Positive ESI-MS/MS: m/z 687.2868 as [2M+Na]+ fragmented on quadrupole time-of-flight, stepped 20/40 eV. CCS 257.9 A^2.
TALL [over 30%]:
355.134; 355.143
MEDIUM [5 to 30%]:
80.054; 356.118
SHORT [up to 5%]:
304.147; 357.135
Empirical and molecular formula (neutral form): C16H20N4O4
Unsaturation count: 9
